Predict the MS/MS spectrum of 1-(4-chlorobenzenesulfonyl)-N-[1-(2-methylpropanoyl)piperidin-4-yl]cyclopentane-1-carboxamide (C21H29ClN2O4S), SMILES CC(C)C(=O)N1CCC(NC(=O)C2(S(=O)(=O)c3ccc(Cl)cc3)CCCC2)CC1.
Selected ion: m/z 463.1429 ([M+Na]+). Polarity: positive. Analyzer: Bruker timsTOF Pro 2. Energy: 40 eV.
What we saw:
strong (>30%): 287.1734 [C15H24N2NaO2+]
medium (5-30%): 176.1058 [C11H14NO+] 203.1150 [C10H16N2NaO+] 463.1421 [C21H29ClN2NaO4S+]
weak (<5%): 203.1217 217.1305 [C11H18N2NaO+]
